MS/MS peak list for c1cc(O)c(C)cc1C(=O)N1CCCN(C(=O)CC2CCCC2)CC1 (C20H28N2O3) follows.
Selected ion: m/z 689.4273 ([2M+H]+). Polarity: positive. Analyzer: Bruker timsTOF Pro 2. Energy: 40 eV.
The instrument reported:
Dominant (over 30%) at m/z 211.181 235.143 345.217.
Intermediate (5 to 30%) at m/z 135.045.
Collision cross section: 261.0
